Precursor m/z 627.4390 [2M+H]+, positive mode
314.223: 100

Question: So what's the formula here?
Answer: C19H27N3O
Question: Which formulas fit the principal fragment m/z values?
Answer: 314.223 C19H28N3O+
Question: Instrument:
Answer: Bruker timsTOF Pro 2
Question: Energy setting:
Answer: 20 eV
Question: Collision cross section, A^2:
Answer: 253.1
